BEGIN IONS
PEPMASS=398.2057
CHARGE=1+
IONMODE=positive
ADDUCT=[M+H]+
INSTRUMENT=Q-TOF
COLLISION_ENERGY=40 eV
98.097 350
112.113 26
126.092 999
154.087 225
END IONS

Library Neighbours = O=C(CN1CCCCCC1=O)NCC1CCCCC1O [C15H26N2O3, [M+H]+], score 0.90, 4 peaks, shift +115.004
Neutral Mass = 397.1977
Candidate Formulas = C20H26F3N3O2 (+1.8 ppm), C10H27F4N9OS (-2.8 ppm), C17H33ClFN3O2S (+4.6 ppm); 70 CHNOPSFCl formulas within 10 ppm
Formula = C20H26F3N3O2
Fragments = 154.087 C8H12NO2+; 126.092 C7H12NO+; 98.097 C6H12N+
Smiles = O=C(CN1CCCCCC1=O)Nc1cc(C(F)(F)F)ccc1N1CCCCC1
